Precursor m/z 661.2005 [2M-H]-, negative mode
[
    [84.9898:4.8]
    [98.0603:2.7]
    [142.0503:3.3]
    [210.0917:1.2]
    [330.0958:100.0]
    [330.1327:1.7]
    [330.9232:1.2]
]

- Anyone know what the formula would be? C15H16F3NO4
- Substructures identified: carboxylic acid; amide; benzene ring; trifluoromethyl
- Proposed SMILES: CC(C(=O)O)N(C)C(=O)C1CC1c1ccccc1OC(F)(F)F
- Which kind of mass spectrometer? Bruker timsTOF Pro 2
- Energy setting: 40 eV
- Collision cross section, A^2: 234.5
